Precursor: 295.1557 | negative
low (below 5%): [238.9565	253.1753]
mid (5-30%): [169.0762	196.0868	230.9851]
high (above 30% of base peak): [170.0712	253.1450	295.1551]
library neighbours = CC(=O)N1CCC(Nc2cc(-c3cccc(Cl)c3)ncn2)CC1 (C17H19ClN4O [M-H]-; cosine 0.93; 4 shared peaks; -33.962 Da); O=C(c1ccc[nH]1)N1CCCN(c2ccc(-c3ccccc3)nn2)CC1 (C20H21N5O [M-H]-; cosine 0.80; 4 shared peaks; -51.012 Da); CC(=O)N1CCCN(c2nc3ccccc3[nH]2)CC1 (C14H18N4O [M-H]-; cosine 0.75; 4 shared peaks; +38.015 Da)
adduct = [M-H]-
formula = C17H20N4O
precursor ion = C17H19N4O-
smiles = c1(-c2cc(NC3CCN(C(C)=O)CC3)ncn2)ccccc1
instrument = Orbitrap ID-X
collision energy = NCE 20/30/60 merged
